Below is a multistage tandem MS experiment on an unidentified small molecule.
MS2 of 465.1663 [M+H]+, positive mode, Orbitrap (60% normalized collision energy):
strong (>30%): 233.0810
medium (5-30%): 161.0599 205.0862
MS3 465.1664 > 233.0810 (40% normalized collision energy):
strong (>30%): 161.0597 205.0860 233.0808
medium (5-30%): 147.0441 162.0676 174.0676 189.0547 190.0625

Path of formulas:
C25H25N2O7+ -(C12H12N2O3)-> C13H13O4+
Question: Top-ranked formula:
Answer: C25H24N2O7
Question: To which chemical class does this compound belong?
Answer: Carboxylic acids and derivatives
Question: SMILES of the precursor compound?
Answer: Cc1c(CC(=O)NC(Cc2c[nH]c3ccccc23)C(=O)O)c(=O)oc2cc(OC)c(OC)cc12
